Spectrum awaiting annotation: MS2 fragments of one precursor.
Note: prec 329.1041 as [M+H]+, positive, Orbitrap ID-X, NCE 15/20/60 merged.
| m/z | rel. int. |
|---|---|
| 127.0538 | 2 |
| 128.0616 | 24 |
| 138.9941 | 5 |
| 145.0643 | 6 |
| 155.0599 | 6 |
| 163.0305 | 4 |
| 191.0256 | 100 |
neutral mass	328.0979
precursor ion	C18H18ClN2O2+
fragments	191.0256 C11H8ClO+; 145.0643 C10H9O+; 128.0616 C10H8+
formula	C18H17ClN2O2
rdbe	11
groups	secondary amine; benzene ring; pyridine; furan; aryl chloride
smiles	Clc1ccc(-c2ccc(CNCCOc3ccccn3)o2)cc1
